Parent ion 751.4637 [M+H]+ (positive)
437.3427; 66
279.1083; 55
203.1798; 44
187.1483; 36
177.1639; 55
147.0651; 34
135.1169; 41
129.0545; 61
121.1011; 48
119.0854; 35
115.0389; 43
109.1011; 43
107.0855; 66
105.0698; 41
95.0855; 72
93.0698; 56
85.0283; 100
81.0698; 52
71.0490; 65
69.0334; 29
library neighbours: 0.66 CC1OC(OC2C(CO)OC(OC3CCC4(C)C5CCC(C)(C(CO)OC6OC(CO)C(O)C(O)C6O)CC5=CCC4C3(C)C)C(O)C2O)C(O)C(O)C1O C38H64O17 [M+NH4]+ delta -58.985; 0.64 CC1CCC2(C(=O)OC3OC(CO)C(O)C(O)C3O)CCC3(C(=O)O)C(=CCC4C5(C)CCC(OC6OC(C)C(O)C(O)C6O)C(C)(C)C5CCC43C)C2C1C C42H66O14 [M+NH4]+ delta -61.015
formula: C41H66O12
class: Lipids and lipid-like molecules > Prenol lipids > Triterpenoids
smiles: C=C(C)C1CCC2(C(=O)O)CCC3(C)C(CCC4C5(C)CCC(OC6OCC(O)C(O)C6OC6OC(C)C(O)C(O)C6O)C(C)(CO)C5CCC43C)C12
name: Pulchinenoside A
main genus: Pulsatilla
instrument: Orbitrap ID-X, MSn scans merged into one pseudo-MS2
collision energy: NCE 15/20/40/60 merged
